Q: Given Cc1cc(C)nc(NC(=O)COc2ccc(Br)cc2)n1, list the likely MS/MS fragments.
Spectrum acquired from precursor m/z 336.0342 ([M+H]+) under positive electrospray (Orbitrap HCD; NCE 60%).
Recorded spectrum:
78.046 2 C6H6+
94.065 3
95.060 4 C5H7N2+
96.068 24
107.060 3 C6H7N2+
108.068 8 C6H8N2+
109.076 3 C6H9N2+
123.079 100 C6H9N3+
124.087 9 C6H10N3+
125.071 8
136.087 21 C7H10N3+
137.095 3 C7H11N3+
164.082 7 C8H10N3O+
